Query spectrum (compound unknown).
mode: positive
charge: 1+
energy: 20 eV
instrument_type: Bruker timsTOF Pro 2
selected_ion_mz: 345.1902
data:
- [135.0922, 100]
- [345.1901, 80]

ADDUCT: [M+H]+
FORMULA: C16H23F3N4O
SMILES: C1(NCc2cnccc2N(C)C)CCC(C(F)(F)F)N(C(C)=O)C1
